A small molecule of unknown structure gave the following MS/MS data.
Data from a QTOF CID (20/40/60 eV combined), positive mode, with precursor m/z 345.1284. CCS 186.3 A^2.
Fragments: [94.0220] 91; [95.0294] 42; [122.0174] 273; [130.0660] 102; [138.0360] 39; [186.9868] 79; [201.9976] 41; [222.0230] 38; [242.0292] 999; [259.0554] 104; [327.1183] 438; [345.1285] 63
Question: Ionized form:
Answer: [M+H]+
Question: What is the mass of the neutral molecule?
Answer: 344.1206
Question: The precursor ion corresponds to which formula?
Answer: C15H22FN2O4S+
Question: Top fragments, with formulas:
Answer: 327.1183 C15H20FN2O3S+, 259.0554 C10H12FN2O3S+, 242.0292 C10H9FNO3S+, 201.9976 C7H5FNO3S+, 186.9868 C7H4FO3S+, 138.0360 C7H5FNO+, 95.0294 C6H4F+, 94.0220 C6H3F+
Question: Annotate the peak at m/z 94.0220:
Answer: C6H3F+
Question: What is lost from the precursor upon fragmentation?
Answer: H2O (water) to 327.1183
Question: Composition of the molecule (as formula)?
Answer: C15H21FN2O4S
Question: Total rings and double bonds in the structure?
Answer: 6
Question: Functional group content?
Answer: amide, alcohol, sulfonamide, benzene ring, aryl fluoride
Question: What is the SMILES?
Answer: CCCC(O)CNC(=O)c1ccc(F)c(S(=O)(=O)NC2CC2)c1
